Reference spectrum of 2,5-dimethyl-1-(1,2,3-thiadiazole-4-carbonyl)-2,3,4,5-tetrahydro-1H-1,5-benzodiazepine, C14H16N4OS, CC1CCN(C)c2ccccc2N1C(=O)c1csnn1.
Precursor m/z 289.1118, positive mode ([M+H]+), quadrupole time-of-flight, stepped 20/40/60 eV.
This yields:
>30%: [133.0766; 157.0768; 158.0848; 219.0597; 289.1125]
5-30%: [84.9745; 119.0609; 135.0923; 175.1236; 176.1317; 228.1264; 261.1064]
